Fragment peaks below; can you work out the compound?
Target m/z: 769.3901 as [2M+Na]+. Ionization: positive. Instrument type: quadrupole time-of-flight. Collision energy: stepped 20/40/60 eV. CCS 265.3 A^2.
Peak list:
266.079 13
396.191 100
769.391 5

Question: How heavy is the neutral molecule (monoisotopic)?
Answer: 373.2002
Question: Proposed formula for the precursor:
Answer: C40H54N6NaO8+
Question: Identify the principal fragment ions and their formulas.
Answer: 266.079 C14H13NNaO3+
Question: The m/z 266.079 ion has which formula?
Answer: C14H13NNaO3+
Question: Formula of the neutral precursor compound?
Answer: C20H27N3O4
Question: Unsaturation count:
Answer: 9
Question: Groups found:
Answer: amide; benzene ring; indole
Question: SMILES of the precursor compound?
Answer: CCOc1cc2c(c3[nH]c(C(=O)NCC(=O)NC(C)(C)C)cc13)OC(C)C2
